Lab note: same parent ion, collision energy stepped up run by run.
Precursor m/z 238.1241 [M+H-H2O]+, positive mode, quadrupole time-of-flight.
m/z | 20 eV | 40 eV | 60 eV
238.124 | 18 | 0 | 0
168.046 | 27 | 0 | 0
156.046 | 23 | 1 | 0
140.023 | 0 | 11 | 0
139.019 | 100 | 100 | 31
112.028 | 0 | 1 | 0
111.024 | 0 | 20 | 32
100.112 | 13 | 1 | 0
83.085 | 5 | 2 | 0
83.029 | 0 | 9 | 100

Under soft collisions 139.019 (C7H4FO2+) leads; under hard collisions 83.029 (C5H4F+) leads.
FRAGMENTS: 168.046 C8H7FNO2+; 156.046 C7H7FNO2+; 139.019 C7H4FO2+; 111.024 C6H4FO+; 100.112 C6H14N+; 83.029 C5H4F+
FORMULA: C13H18FNO3
SMILES: c1cc(O)c(C(=O)NCC(C)(O)C(C)C)cc1F
NAME: 5-fluoro-2-hydroxy-N-(2-hydroxy-2,3-dimethylbutyl)benzamide
